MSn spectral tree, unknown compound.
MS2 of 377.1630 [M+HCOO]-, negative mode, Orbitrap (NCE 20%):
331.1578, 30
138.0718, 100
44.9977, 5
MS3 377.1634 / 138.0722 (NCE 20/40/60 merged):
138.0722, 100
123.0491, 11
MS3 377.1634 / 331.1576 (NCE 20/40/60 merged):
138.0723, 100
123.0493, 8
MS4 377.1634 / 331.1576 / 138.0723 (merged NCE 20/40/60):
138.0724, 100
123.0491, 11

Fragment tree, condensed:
C18H22FN4O4-, minus C10H13N3O4 gives C8H9FN-
C18H22FN4O4-, minus CH2O2 gives C17H20FN4O2-, minus C9H11N3O2 gives C8H9FN-
Q: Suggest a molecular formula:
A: C17H21FN4O2
Q: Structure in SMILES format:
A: CCc1ccc(NC(=O)Nc2cnn(CC3CCCO3)c2)cc1F
